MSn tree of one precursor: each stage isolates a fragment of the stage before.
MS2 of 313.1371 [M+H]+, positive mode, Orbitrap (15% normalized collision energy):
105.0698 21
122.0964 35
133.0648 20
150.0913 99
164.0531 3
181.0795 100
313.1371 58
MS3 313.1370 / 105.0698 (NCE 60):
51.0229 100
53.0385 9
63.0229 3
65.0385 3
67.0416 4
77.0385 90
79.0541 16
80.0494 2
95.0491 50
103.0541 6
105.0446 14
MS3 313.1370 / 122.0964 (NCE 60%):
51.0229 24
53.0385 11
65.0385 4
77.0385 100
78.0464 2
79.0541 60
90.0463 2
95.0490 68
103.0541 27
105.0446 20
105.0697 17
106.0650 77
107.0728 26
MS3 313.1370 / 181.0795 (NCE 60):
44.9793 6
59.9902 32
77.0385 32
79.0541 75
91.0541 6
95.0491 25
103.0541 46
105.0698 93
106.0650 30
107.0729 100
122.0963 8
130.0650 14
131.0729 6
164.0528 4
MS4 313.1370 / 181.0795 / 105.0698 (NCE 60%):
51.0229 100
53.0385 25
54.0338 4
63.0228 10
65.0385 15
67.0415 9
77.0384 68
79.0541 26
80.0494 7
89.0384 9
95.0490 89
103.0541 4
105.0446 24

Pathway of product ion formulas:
C18H21N2OS+, minus C10H12N2OS gives C8H9+
C18H21N2OS+, minus C10H9NOS gives C8H12N+
C18H21N2OS+, minus C9H8O gives C9H13N2S+, minus CH4N2S gives C8H9+
State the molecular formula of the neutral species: C18H20N2OS
2D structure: Cc1cccc(NC(S)=NC(=O)CCc2ccccc2)c1C
